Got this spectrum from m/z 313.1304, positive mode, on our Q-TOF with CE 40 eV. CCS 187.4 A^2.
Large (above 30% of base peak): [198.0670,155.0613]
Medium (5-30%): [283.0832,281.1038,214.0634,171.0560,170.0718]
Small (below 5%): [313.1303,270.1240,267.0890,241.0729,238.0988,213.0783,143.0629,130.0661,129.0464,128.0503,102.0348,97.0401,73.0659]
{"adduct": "[M+H]+", "fragments": "283.0832 C14H11N4O3+; 281.1038 C15H13N4O2+; 171.0560 C10H7N2O+; 155.0613 C10H7N2+; 73.0659 C4H9O+", "neutral_losses": "CH4O (methanol) to 281.1038", "formula": "C16H16N4O3", "rdbe": "11", "smiles": "COC(C)(C)c1nc(-c2ccc(Oc3ncccn3)cc2)no1", "name": "2-{4-[5-(2-methoxypropan-2-yl)-1,2,4-oxadiazol-3-yl]phenoxy}pyrimidine"}
